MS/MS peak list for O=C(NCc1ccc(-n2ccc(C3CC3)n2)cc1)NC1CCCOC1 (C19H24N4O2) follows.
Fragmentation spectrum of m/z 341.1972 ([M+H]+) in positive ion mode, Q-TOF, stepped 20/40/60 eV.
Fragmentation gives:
    197.1075(100) C13H13N2+
    240.1136(86) C14H14N3O+
    185.1075(24) C12H13N2+
    341.1977(24) C19H25N4O2+
    102.0917(10) C5H12NO+
    130.0657(10)
    170.0943(9)
    157.0777(9) C10H9N2+
    169.0834(8)
    212.0823(6) C12H10N3O+
    182.0844(6) C12H10N2+
